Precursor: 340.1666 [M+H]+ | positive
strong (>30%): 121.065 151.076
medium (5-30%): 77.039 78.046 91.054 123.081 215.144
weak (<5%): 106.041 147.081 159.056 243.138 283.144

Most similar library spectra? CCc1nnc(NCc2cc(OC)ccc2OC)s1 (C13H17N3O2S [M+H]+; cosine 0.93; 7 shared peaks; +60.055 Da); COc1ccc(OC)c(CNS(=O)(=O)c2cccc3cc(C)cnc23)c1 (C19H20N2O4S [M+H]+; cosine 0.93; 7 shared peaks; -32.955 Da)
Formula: C19H21N3O3
MS2 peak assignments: 151.076 C9H11O2+, 123.081 C8H11O+, 121.065 C8H9O+, 91.054 C7H7+, 77.039 C6H5+
What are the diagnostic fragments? 91.054 = benzyl/tropylium; 77.039 = phenyl
Which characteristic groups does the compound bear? amide; methoxy; benzene ring; pyridine; imidazole
Structure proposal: COc1ccc(OC)c(CN(C)C(=O)c2nc(C)n3ccccc23)c1
Best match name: N-[(2,5-dimethoxyphenyl)methyl]-N,3-dimethylimidazo[1,5-a]pyridine-1-carboxamide
Instrument: Bruker timsTOF Pro 2
Energy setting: stepped 20/40/60 eV
CCS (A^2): 175.2
